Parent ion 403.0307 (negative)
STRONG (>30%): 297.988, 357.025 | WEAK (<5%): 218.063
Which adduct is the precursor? [M+HCOO]-
exact_mass_neutral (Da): 358.0328
Which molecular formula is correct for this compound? C14H16BrFN2O3
RDB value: 7
Q: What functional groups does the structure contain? amide, alcohol, benzene ring, piperidine, aryl fluoride, aryl bromide
Write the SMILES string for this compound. NC(=O)CC1(O)CCCN(C(=O)c2cc(F)cc(Br)c2)C1
What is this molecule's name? 2-[1-(3-bromo-5-fluorobenzoyl)-3-hydroxypiperidin-3-yl]acetamide
Which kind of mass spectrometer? Bruker timsTOF Pro 2
CE: 20 eV
CCS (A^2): 178.8
